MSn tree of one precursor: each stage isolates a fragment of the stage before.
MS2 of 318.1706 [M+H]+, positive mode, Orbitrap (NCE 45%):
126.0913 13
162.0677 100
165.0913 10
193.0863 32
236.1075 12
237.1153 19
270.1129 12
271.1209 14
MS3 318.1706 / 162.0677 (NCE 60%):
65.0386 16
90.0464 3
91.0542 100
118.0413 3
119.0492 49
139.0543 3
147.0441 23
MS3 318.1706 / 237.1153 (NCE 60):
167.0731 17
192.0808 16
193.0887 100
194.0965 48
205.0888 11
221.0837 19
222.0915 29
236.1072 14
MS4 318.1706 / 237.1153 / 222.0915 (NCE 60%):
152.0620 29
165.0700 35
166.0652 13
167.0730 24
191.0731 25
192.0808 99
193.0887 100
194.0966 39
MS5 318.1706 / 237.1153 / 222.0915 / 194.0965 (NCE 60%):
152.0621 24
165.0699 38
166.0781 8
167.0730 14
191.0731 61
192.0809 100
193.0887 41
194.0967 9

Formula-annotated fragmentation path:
C18H24NO4+, minus C8H14NO2 gives C10H10O2+
C18H24NO4+, minus C2H9O3 gives C16H15NO+, minus CH3 gives C15H12NO+, minus CO gives C14H12N+
1. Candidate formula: C18H23NO4
2. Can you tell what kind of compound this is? Benzoquinolines
3. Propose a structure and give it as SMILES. C1CN2Cc3cc(OC)c(OC)cc3C3C(O)C(OC)C=C1C32
4. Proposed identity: Galanthine
5. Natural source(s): Zephyranthes citrina, Zephyranthes carinata and 3 more
